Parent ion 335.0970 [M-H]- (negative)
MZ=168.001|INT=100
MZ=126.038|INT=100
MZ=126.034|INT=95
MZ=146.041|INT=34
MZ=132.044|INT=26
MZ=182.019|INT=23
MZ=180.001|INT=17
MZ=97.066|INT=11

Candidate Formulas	C17H18ClFN2O2 (+0.6 ppm), C12H15F3N4O4 (-0.8 ppm), C18H13FN4O2 (+6.0 ppm), C13H13F5N4O (+9.9 ppm); 81 CHNOPSFCl formulas within 10 ppm
Formula	C17H18ClFN2O2
Fragments	182.019 C9H6ClFN-, 180.001 C9H4ClFN-, 168.001 C8H4ClFN-, 146.041 C9H5FN-, 126.034 C9H4N-
Smiles	C=CC1OCCC1C(=O)NCCc1c[nH]c2cc(F)c(Cl)cc12
Instrument	Bruker timsTOF Pro 2
Collision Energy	60 eV
Ccs	174.5
